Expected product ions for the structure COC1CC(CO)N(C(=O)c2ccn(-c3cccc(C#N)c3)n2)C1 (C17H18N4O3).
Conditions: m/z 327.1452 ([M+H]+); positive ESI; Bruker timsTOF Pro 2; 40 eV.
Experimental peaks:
mz,intensity,formula
196.0510,999,C11H6N3O+
141.0452,70,C9H5N2+
82.0652,59,C5H8N+
114.0913,36,C6H12NO+
CCS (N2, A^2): 181.6
